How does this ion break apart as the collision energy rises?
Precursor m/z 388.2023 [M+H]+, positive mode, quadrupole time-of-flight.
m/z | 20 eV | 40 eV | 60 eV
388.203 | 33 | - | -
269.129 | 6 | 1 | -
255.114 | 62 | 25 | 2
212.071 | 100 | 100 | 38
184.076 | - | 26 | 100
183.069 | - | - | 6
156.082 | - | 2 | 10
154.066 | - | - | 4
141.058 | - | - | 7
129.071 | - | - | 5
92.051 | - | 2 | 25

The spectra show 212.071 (C13H10NO2+) as the strongest signal at low energy, with 184.076 (C12H10NO+) taking its place at high energy.
Q: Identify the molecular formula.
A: C24H25N3O2
Q: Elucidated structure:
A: Cc1ccnc(Oc2ccc(C(=O)N3CCN(C)CC3c3ccccc3)cc2)c1
